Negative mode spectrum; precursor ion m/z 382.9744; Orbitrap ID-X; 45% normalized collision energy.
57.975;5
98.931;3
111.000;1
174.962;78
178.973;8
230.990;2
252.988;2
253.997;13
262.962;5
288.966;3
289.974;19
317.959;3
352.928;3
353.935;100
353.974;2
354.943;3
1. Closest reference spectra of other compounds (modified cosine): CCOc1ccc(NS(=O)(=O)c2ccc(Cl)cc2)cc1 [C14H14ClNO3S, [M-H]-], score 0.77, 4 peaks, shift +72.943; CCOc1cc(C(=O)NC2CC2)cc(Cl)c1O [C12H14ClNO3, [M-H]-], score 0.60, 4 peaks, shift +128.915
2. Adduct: [M-H]-
3. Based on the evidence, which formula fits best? C15H13ClN2O2S3
4. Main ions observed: 354.943 C13H8ClN2O2S3-; 353.935 C13H7ClN2O2S3-; 174.962 C6H4ClO2S-
5. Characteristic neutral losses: C2H4 (ethylene) to 354.943
6. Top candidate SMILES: CCSc1nc2ccc(NS(=O)(=O)c3ccccc3Cl)cc2s1
7. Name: 2-CHLORO-N-[2-(ETHYLSULFANYL)-1,3-BENZOTHIAZOL-6-YL]BENZENE-1-SULFONAMIDE
